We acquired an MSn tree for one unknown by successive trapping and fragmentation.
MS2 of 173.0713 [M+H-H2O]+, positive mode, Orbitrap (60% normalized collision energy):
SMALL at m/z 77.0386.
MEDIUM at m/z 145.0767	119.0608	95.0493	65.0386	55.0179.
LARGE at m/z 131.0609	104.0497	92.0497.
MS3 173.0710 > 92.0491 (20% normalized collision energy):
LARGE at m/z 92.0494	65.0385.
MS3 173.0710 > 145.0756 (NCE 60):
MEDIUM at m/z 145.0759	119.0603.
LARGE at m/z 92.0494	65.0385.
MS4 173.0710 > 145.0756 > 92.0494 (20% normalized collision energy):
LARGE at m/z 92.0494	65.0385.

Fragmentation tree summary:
C10H9N2O+ -(CO)-> C9H9N2+ -(C3H3N)-> C6H6N+
{"formula": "C10H10N2O2", "class": "Organoheterocyclic compounds > Benzimidazoles", "name": "Procodazole", "smiles": "O=C(O)CCc1nc2ccccc2[nH]1"}
